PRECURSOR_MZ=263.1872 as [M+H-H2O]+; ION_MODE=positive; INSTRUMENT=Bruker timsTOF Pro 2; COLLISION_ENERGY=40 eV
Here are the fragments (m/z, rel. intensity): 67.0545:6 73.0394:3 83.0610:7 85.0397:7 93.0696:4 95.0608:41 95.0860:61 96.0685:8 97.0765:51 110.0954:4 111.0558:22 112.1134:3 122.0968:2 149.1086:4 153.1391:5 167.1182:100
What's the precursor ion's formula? C14H23N4O+
Looking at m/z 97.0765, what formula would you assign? C5H9N2+
Neutral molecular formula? C14H24N4O2
What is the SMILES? Cn1ccnc1COCC(=O)NC(CN)C1CCCC1
